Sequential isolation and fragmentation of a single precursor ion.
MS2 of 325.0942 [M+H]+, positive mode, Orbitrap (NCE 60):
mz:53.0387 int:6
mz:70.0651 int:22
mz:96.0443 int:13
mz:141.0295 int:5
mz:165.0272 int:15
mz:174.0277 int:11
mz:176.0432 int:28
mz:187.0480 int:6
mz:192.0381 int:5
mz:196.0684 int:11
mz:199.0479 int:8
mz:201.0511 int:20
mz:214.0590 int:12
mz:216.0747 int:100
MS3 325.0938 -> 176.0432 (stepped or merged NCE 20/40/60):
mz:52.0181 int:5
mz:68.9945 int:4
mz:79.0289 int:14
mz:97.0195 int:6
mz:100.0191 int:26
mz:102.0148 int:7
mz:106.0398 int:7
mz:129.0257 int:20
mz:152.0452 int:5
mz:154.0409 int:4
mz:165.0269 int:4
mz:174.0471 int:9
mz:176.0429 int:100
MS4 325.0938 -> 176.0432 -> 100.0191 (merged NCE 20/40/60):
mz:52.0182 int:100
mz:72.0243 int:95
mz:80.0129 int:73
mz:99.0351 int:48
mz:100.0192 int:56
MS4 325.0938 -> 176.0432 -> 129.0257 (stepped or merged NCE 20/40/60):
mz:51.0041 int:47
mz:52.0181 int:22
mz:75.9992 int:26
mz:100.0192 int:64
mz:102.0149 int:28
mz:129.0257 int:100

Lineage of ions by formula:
C11H16F3N4O2S+ -(C5H11NO2S)-> C6H5F3N3+ -(CH2FN)-> C5H3F2N2+
formula	C11H15F3N4O2S
smiles	CN(C1CCN(c2nccc(C(F)(F)F)n2)C1)S(C)(=O)=O
